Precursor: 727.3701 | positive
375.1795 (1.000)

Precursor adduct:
[2M+Na]+
Neutral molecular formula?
C20H24N4O2
Fragment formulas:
375.1795 C20H24N4NaO2+
MS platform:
Bruker timsTOF Pro 2
Collision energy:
60 eV
CCS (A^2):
287.6
